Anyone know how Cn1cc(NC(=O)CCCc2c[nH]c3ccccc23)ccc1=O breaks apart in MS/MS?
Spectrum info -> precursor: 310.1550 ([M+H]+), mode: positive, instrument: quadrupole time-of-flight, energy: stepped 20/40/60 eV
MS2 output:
110.048:16[C5H6N2O+] 125.072:100[C6H9N2O+] 130.066:39[C9H8N+] 144.081:25[C10H10N+] 158.097:10[C11H12N+] 168.082:15[C12H10N+] 186.092:56[C12H12NO+] 310.156:93[C18H20N3O2+]
CCS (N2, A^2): 170.2
